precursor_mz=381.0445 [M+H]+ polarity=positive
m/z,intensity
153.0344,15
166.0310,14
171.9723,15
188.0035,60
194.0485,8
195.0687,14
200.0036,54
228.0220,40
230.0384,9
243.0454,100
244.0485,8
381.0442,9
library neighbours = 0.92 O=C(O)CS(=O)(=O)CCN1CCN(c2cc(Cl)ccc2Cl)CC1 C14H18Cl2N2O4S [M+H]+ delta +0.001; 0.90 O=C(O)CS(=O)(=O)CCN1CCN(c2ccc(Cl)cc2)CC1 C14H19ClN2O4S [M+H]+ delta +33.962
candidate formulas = C14H18Cl2N2O4S (+2.1 ppm), C10H8ClF3N8O3 (+3.2 ppm), C15H10ClF5N2O2 (+5.6 ppm); 200 CHNOPSFCl formulas within 10 ppm
formula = C14H18Cl2N2O4S
fragments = 200.0036 C9H8Cl2N+; 194.0485 C6H12NO4S+; 188.0035 C8H8Cl2N+; 171.9723 C7H4Cl2N+
groups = carboxylic acid; sulfone; tertiary amine; aniline nitrogen; benzene ring; piperazine; aryl chloride
smiles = O=C(O)CS(=O)(=O)CCN1CCN(c2ccc(Cl)cc2Cl)CC1
instrument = Bruker timsTOF Pro 2
collision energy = 40 eV
ccs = 186.4
